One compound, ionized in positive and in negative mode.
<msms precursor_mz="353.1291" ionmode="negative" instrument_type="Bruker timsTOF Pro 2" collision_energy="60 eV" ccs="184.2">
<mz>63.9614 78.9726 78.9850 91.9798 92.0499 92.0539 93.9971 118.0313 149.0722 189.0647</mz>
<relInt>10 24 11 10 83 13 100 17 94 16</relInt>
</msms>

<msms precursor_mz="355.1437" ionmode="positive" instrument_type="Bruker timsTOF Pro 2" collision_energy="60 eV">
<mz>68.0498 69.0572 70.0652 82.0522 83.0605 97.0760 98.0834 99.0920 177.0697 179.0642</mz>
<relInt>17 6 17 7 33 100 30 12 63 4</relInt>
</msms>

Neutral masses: 354.1364 from 353.1291 as [M-H]-, 354.1364 from 355.1437 as [M+H]+.
- Which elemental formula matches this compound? C15H22N4O4S
- MS2 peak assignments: from the [M-H]- precursor, 149.0722 C8H9N2O-; 118.0313 C7H4NO-; 93.9971 CH4NO2S-; 92.0499 C6H6N-; 78.9726 HNO2S-
- Translate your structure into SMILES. C(=O)(NC)c1cccc(NC(=O)CN2CCN(S(C)(=O)=O)CC2)c1
